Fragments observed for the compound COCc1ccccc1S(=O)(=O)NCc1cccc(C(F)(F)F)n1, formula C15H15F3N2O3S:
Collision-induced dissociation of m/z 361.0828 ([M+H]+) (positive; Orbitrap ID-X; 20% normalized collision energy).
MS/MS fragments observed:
above 30% of base peak	185.027, 329.056
5-30%	109.065, 137.006, 155.016
below 5%	91.054, 178.047, 309.050, 361.082
